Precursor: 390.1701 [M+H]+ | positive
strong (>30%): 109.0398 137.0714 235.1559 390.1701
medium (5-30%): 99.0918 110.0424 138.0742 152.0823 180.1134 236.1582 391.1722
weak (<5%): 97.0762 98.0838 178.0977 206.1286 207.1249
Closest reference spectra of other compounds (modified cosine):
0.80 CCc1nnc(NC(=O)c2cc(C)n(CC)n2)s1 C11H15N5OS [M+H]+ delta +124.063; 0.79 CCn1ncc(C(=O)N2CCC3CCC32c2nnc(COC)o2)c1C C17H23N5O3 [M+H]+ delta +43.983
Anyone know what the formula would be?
C19H24ClN5O2
Resolved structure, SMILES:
CCn1nc(C)cc1C(=O)N1CCN(CC(=O)Nc2ccccc2Cl)CC1
Which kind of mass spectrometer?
Bruker timsTOF Pro 2
CE:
20/40/60 eV combined
Collision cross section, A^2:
200.9
